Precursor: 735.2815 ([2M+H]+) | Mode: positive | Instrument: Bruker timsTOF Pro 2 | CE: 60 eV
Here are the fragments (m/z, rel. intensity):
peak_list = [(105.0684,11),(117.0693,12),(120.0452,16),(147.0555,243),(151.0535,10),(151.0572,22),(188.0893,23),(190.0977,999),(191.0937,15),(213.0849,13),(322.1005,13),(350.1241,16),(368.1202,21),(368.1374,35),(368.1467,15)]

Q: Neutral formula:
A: C20H21N3O2S
Q: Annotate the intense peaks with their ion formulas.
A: 190.0977 C10H12N3O+, 147.0555 C8H7N2O+
Q: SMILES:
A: CN(Cc1nc2ccccc2c(=O)[nH]1)C(=O)CSCCc1ccccc1
